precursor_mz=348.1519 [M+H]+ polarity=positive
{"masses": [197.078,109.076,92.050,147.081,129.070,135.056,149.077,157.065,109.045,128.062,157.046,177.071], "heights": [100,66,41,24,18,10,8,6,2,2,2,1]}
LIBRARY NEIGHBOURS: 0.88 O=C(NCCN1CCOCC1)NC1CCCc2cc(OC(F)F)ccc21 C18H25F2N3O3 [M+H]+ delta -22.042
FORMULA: C18H19F2N3O2
SMILES: O=C(NCc1ccccn1)NC1CCCc2cc(OC(F)F)ccc21
INSTRUMENT: Bruker timsTOF Pro 2
COLLISION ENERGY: 40 eV
CCS: 179.8
